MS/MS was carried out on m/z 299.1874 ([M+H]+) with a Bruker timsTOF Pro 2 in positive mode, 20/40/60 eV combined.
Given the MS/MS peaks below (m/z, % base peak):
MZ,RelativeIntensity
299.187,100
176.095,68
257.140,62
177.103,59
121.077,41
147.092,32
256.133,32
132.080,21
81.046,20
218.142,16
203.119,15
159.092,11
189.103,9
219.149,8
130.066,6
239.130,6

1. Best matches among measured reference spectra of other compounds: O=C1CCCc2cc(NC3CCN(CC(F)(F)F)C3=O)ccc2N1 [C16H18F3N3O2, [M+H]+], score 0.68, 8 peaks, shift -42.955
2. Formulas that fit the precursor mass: C17H22N4O (+2.6 ppm), C9H26N6O3S (+4.7 ppm), C12H28FN2O3P (-6.8 ppm), C12H22F4N4 (+6.9 ppm), C13H28ClFN2O2 (-7.4 ppm); 17 CHNOPSFCl formulas within 10 ppm
3. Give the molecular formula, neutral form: C17H22N4O
4. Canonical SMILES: n1(C(C)C)nccc1CNc1ccc2c(c1)CCCC(=O)N2
